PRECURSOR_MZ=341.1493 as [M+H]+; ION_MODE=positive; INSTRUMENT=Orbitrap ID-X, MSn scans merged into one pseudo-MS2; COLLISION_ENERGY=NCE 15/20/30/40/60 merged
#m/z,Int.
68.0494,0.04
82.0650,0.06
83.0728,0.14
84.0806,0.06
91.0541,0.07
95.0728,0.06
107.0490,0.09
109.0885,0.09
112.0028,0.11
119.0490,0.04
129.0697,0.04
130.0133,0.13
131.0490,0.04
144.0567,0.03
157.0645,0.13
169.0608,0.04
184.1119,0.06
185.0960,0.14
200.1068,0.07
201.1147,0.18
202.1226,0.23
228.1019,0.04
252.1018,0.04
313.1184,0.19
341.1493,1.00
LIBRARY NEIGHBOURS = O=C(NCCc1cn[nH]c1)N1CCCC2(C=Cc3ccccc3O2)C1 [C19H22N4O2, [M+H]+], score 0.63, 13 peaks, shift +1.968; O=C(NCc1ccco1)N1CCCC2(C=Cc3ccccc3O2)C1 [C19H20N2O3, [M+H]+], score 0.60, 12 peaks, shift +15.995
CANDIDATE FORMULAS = C19H20N2O4 (-0.8 ppm), C16H21FN2O5 (-4.2 ppm), C12H17F5N6 (-4.3 ppm); 30 CHNOPSFCl formulas within 5 ppm
FORMULA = C19H20N2O4
SMILES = CCOc1nc(C(=O)N2CCCC3(C=Cc4ccccc4O3)C2)co1
